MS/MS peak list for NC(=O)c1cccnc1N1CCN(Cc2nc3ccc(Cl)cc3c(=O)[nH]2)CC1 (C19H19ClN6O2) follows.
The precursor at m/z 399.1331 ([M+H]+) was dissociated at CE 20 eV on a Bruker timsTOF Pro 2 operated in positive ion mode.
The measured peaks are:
BIG PEAKS: 219.124 [C11H15N4O+] / 399.133 [C19H20ClN6O2+] | MID-SIZE PEAKS: 164.082 [C8H10N3O+] / 364.096 [C19H15ClN5O+] / 382.106 [C19H17ClN5O2+] | SMALL PEAKS: 145.076 [C9H9N2+] / 147.055 [C8H7N2O+] / 161.071 [C9H9N2O+] / 176.082 [C9H10N3O+] / 202.098 [C11H12N3O+] / 234.043 [C11H9ClN3O+]
Ion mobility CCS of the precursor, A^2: 197.9
